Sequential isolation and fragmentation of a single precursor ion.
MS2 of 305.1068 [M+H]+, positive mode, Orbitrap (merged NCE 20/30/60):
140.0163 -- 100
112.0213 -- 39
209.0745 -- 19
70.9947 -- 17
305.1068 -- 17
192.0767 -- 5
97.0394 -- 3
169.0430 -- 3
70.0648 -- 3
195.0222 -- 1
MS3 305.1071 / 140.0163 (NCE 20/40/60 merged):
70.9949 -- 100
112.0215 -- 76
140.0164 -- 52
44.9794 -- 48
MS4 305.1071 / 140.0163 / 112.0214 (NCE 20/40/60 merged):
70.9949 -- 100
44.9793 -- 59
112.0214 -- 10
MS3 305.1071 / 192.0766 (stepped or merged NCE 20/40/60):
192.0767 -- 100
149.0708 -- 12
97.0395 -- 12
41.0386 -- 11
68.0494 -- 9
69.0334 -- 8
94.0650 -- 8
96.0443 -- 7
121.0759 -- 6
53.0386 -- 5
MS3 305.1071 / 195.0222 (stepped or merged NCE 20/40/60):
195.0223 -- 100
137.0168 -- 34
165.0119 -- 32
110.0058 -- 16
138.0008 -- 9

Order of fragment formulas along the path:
C14H17N4O2S+, minus C8H11N3O gives C6H6NOS+, minus CO gives C5H6NS+
C14H17N4O2S+, minus C5H7NS gives C9H10N3O2+
C14H17N4O2S+, minus C6H10N2 gives C8H7N2O2S+
{"formula": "C14H16N4O2S", "smiles": "Cc1nc(C)c(C(=O)N2CCC(Oc3cnccn3)C2)s1"}
